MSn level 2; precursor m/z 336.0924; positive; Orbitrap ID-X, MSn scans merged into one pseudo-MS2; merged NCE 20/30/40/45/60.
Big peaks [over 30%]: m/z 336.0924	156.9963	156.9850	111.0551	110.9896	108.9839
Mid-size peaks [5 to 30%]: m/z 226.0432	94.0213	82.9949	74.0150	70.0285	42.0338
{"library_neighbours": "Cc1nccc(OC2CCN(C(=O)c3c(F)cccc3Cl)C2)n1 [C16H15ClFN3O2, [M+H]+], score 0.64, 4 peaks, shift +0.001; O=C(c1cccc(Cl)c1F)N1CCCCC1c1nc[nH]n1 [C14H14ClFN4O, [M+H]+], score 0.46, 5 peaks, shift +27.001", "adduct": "[M+H]+", "neutral_mass": "335.0859", "formula": "C16H18ClN3OS", "precursor_ion": "C16H19ClN3OS+", "rdbe": "9", "groups": "amide; tertiary amine; aniline nitrogen; benzene ring; piperazine; thiophene; aryl chloride", "smiles": "CN1CCN(c2c(Cl)cccc2NC(=O)c2cccs2)CC1", "name": "N-[3-chloro-2-(4-methyl-1-piperazinyl)phenyl]-2-thiophenecarboxamide"}
